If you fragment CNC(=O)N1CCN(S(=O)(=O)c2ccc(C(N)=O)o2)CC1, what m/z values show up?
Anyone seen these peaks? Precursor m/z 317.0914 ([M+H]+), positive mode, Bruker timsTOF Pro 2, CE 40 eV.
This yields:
# +++ [> 30 %]
83.0610,85.0765,95.0132,112.0397,138.0194
# ++ [5–30 %]
84.0694,86.0839,87.0917,98.0235,149.0385,149.0721,173.9831
# + [≤ 5 %]
70.0288,94.0307,106.0633,109.0296,111.0562,123.0559,179.0774,260.0703
CCS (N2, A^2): 161.7
